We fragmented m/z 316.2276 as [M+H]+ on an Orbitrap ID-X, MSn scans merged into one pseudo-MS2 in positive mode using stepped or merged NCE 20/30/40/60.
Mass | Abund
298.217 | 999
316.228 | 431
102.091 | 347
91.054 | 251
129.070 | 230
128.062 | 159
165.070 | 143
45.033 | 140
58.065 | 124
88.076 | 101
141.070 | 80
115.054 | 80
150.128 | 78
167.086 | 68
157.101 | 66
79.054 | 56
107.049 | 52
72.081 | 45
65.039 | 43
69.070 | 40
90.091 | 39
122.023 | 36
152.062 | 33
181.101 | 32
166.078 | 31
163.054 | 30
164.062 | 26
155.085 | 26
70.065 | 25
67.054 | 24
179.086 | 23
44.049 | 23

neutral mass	315.2198
precursor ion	C20H30NO2+
fragments	298.217 C20H28NO+, 102.091 C5H12NO+, 91.054 C7H7+
neutral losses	H2O (water) to 298.217
formula	C20H29NO2
rdbe	7
groups	alcohol; tertiary amine; benzene ring; alkyne
smiles	CCN(CC#CCC(O)(c1ccccc1)C1CCCC1)CCO
